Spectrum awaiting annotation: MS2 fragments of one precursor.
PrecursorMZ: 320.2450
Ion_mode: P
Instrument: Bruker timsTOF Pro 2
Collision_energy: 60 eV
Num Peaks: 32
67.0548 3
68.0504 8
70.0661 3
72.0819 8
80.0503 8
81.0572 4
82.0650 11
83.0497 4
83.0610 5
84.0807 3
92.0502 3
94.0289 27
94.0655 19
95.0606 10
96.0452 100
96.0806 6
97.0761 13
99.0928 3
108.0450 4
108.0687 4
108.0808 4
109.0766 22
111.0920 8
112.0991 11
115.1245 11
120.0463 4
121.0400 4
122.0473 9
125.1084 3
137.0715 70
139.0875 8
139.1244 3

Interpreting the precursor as [M+H]+ gives M = 320.2450 - 1.0073, i.e. 319.2377 Da.
10 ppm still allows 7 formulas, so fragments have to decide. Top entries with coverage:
C17H29N5O +1.6 ppm, 100%
C14H30FN5O2 -2.0 ppm, 28%
C15H34N3O2P -3.6 ppm, 29%
Top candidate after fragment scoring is C17H29N5O at +1.6 ppm with RDBE 6.
Going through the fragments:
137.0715 C7H9N2O+, loss of C10H21N3
115.1245 C6H15N2+, loss of C11H15N3O
112.0991 C6H12N2+, loss of C11H18N3O
109.0766 C6H9N2+, loss of C11H21N3O
97.0761 C5H9N2+, loss of C12H21N3O
95.0606 C5H7N2+, loss of C12H23N3O
94.0655 C6H8N+, loss of C11H22N4O
94.0289 C5H4NO+, loss of C12H26N4
82.0650 C5H8N+, loss of C12H22N4O
The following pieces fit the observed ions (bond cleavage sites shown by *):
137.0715 *Cc1cnc(OC)nc1C
115.1245 *N1CCN(CC)CC1
112.0991 *N1CCN(CC)CC1
109.0766 *Cc1cnc(*)nc1C
What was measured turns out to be C(C)N1CCN(C2CCN(Cc3cnc(OC)nc3C)C2)CC1, i.e. C17H29N5O.
Remember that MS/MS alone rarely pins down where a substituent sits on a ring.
